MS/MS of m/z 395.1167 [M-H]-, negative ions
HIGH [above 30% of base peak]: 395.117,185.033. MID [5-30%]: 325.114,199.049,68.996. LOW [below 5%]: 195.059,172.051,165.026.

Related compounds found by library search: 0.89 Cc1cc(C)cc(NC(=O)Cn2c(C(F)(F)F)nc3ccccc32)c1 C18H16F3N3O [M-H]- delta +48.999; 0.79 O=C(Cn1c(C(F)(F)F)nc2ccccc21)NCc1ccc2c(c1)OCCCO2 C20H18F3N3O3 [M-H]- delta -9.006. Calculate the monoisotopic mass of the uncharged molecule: 396.1232. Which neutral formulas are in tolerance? C18H19F3N4OS (+2.0 ppm), C20H26ClO4P (-4.4 ppm), C20H22F2O4S (+8.3 ppm), C16H19F2N6O2P (-8.9 ppm), C17H19ClF2N6O (-9.4 ppm); 172 CHNOPSFCl formulas within 10 ppm. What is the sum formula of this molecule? C18H19F3N4OS. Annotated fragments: 325.114 C17H17N4OS-; 199.049 C9H6F3N2-; 185.033 C8H4F3N2-; 68.996 CF3-. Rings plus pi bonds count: 10. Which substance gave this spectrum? N-[2-(dimethylamino)-2-(thiophen-2-yl)ethyl]-2-[2-(trifluoromethyl)-1H-1,3-benzodiazol-1-yl]acetamide. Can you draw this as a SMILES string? c1csc(C(CNC(=O)Cn2c(C(F)(F)F)nc3ccccc32)N(C)C)c1. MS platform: Bruker timsTOF Pro 2. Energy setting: 20/40/60 eV combined. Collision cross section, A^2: 197.8.
